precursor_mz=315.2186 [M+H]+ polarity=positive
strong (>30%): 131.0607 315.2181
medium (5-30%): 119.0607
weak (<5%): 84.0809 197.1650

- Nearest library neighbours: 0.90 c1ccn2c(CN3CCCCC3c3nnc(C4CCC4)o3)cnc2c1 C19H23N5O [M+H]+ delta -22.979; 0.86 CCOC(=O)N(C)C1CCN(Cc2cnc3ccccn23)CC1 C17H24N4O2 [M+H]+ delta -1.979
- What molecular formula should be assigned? C18H26N4O
- Structure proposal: CC(C)CNC(=O)C1(NCc2cnc3ccccn23)CCCC1
- Instrument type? Bruker timsTOF Pro 2
- Energy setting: 20 eV
- CCS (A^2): 182.1
